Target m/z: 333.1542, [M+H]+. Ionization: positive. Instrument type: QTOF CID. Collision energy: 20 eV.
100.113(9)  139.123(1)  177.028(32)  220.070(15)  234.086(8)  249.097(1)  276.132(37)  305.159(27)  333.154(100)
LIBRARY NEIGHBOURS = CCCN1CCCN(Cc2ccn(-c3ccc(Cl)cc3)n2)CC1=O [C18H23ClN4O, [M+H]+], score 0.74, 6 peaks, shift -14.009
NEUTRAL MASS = 332.1460
CANDIDATE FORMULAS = C14H19F3N4O2 (+2.7 ppm), C8H22ClFN8O3 (-5.5 ppm), C9H22F2N6O3S (+8.2 ppm); 49 CHNOPSFCl formulas within 10 ppm
FORMULA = C14H19F3N4O2
PRECURSOR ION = C14H20F3N4O2+
FRAGMENTS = 305.159 C13H20F3N4O+, 276.132 C12H17F3N3O+, 220.070 C8H9F3N3O+, 177.028 C6H4F3N2O+, 100.113 C6H14N+
NEUTRAL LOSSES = CO (carbon monoxide) to 305.159
GROUPS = amide; lactam; piperazine; pyrazole; trifluoromethyl
SMILES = CC(C)CN1CCN(C(=O)c2cc(C(F)(F)F)n(C)n2)CC1=O
